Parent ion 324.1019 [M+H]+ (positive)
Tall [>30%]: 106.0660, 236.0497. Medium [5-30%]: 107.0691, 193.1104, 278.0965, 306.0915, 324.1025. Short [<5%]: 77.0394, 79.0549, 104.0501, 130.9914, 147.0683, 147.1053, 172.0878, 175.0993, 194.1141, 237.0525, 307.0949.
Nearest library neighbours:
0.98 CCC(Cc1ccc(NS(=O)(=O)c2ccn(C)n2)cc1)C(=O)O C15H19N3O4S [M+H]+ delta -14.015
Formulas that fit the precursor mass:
C14H17N3O4S (+2.0 ppm), C15H13N7S (-2.1 ppm), C17H13F4NO (+4.0 ppm), C9H17F4N3O3S (+6.0 ppm), C13H20F2NO2PS (+8.0 ppm); 65 CHNOPSFCl formulas within 10 ppm
Molecular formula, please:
C14H17N3O4S
What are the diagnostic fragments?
77.0394 = phenyl
Which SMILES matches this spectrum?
CCC(Cc1ccc(NS(=O)(=O)c2c[nH]cn2)cc1)C(=O)O
Instrument:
Bruker timsTOF Pro 2
Energy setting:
20/40/60 eV combined
Collision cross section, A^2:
170.4
